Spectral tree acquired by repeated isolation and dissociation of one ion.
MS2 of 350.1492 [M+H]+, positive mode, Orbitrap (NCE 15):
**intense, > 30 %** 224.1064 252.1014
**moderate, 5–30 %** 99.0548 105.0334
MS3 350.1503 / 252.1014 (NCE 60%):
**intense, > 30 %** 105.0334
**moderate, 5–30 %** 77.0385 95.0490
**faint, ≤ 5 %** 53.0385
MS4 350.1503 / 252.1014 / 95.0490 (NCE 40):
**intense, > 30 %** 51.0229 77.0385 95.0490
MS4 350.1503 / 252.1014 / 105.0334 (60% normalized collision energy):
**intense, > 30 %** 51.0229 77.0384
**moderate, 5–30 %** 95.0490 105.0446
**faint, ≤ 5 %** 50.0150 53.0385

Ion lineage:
C20H20N3O3+, minus C4H6N2O gives C16H14NO2+, minus C9H9NO gives C7H5O+
Q: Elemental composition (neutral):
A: C20H19N3O3
Q: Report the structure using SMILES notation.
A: Cc1cc(NC(=O)C(Cc2ccccc2)NC(=O)c2ccccc2)no1
